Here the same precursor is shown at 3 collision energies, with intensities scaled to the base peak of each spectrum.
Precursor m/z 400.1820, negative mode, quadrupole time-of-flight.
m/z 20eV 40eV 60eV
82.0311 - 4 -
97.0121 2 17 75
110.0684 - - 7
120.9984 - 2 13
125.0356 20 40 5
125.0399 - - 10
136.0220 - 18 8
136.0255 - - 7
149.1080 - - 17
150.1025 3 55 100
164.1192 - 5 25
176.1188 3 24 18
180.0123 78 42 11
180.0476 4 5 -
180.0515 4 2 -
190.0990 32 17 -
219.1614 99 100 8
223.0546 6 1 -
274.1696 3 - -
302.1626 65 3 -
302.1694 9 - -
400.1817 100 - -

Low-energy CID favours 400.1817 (C20H26N5O2S-), whereas high-energy CID favours 150.1025 (C8H12N3-).
ADDUCT: [M-H]-
FRAGMENTS: 302.1626 C15H20N5O2-, 219.1614 C12H19N4-, 190.0990 C10H12N3O-, 180.0123 C8H6NO2S-, 176.1188 C10H14N3-, 164.1192 C9H14N3-, 150.1025 C8H12N3-, 149.1080 C9H13N2-
FORMULA: C20H27N5O2S
SMILES: Cc1cc(N2CCN(C(=O)CNC(=O)c3ccc(C)s3)CC2)nc(C(C)C)n1
